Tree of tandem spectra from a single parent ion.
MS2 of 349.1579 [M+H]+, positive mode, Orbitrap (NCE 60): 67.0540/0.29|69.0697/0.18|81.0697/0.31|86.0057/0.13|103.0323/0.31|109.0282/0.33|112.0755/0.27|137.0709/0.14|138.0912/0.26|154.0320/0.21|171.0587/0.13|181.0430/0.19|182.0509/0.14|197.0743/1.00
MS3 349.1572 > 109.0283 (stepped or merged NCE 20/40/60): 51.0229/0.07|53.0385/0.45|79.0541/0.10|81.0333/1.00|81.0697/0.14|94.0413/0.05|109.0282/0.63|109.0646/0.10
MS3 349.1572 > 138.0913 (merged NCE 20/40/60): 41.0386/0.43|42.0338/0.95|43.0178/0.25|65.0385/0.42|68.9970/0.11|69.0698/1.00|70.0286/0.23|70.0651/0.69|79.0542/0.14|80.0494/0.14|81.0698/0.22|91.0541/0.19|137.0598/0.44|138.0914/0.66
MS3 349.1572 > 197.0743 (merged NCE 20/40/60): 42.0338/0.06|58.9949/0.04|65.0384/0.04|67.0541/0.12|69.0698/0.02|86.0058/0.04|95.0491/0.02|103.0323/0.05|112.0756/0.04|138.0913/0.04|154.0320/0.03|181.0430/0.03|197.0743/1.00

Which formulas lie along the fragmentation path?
C18H25N2O3S+ -(C12H20N2OS)-> C6H5O2+
C18H25N2O3S+ -(C9H12O2)-> C9H13N2OS+
1. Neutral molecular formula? C18H24N2O3S
2. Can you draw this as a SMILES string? CCc1c(C)[nH]c(SCCOc2ccc(OC(C)C)cc2)nc1=O
